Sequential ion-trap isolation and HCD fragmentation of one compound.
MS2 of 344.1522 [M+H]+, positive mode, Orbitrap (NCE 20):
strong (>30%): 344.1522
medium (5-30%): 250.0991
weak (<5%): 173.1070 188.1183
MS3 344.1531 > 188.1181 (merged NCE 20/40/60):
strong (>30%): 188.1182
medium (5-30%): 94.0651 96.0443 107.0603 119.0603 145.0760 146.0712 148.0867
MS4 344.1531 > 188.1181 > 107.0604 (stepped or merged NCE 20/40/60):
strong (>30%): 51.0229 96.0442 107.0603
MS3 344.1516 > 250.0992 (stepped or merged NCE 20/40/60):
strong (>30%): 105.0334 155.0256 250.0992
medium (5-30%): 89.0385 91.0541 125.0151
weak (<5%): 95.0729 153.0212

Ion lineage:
C19H23ClN3O+ -(C8H9ClO)-> C11H14N3+ -(C5H7N)-> C6H7N2+
C19H23ClN3O+ -(C5H6N2)-> C14H17ClNO+
- Which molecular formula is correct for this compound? C19H22ClN3O
- What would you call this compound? 2-{1-[(2-chloro-3-methoxyphenyl)methyl]-octahydropyrrolo[2,3-c]pyrrol-5-yl}pyridine
- Connectivity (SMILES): COc1cccc(CN2CCC3CN(c4ccccn4)CC32)c1Cl
